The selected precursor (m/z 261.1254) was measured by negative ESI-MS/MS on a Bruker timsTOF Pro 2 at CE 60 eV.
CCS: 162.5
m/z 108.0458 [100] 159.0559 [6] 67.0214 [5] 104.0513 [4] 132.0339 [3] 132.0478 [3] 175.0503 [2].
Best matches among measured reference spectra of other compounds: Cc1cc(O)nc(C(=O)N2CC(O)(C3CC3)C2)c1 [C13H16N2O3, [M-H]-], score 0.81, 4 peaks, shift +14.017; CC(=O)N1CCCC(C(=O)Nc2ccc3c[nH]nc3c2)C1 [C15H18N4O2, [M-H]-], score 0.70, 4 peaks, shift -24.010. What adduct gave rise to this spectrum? [M-H]-. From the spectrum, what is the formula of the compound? C14H18N2O3. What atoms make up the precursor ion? C14H17N2O3-. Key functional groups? amide; pyridine; morpholine. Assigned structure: Cc1ccc(C(=O)N2CCOC3CCCC32)c(=O)[nH]1.
